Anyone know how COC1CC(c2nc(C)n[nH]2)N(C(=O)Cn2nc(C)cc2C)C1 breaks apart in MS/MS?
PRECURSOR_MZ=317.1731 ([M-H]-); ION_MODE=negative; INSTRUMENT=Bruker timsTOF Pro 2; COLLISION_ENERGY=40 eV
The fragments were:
82.040, 4.4
107.036, 4.3
120.056, 7.2
122.072, 53.5
132.056, 16.8
147.067, 12.8
149.083, 58.3
181.109, 100.0
CCS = 202.0
